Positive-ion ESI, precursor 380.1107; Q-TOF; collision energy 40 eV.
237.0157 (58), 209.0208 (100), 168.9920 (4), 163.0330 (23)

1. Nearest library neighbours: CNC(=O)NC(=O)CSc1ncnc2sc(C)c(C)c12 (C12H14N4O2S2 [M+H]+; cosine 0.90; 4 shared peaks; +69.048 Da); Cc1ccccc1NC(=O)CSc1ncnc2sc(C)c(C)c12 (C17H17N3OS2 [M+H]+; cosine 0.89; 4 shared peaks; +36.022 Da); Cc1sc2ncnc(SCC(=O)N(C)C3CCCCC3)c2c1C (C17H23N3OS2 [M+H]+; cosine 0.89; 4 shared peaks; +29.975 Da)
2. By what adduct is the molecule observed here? [M+H]+
3. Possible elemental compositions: C17H21N3O3S2 (+2.6 ppm), C14H20ClF2N5OS (-2.9 ppm), C22H15F2NO3 (+3.8 ppm), C13H18F5NO6 (-5.3 ppm); 130 CHNOPSFCl formulas within 10 ppm
4. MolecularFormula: C17H21N3O3S2
5. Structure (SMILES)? Cc1sc2ncnc(SCC(=O)OCC(=O)NC3CCCC3)c2c1C
